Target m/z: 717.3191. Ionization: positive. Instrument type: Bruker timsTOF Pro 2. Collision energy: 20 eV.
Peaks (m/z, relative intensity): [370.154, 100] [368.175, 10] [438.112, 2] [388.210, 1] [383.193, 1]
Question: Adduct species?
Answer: [2M+Na]+
Question: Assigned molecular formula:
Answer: C18H22FN3O3
Question: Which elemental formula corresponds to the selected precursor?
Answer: C36H44F2N6NaO6+
